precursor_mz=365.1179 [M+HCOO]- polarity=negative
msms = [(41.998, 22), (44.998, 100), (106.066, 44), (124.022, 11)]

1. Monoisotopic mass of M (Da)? 320.1195
2. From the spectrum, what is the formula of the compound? C16H20N2O3S
3. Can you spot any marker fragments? 41.998 = cyanate
4. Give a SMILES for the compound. c1csc(C(CNC(=O)Nc2ccccc2C)OCCO)c1
5. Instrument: Orbitrap ID-X
6. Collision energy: NCE 60%
